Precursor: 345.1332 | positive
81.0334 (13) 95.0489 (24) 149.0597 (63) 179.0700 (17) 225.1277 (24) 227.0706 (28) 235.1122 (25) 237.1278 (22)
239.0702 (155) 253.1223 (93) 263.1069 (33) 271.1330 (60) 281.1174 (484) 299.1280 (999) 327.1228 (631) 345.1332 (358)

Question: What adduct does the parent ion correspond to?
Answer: [M+H]+
Question: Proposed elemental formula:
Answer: C19H20O6
Question: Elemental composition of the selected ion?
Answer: C19H21O6+
Question: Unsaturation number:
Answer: 10
Question: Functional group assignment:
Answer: lactone, alcohol, furan
Question: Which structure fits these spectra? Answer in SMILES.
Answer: CC1C(O)C2OC(=O)C3=C2C(CCC3)C12CC(c1ccoc1)OC2=O
Question: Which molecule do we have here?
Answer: Teucrin A
Question: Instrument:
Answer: Orbitrap ID-X
Question: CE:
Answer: NCE 20
